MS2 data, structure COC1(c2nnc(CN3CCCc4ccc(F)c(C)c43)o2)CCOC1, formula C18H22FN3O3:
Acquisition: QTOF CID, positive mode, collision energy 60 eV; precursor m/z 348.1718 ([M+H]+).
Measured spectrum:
<peaks>
peak_mz:123.0606 I:171 id:C8H8F+
peak_mz:135.0483 I:303 id:C8H6FN+
peak_mz:148.0559 I:277 id:C9H7FN+
peak_mz:149.0638 I:311 id:C9H8FN+
peak_mz:150.0714 I:388 id:C9H9FN+
peak_mz:158.0970 I:62 id:C11H12N+
peak_mz:162.0717 I:910 id:C10H9FN+
peak_mz:163.0793 I:1000 id:C10H10FN+
peak_mz:178.1028 I:676 id:C11H13FN+
</peaks>
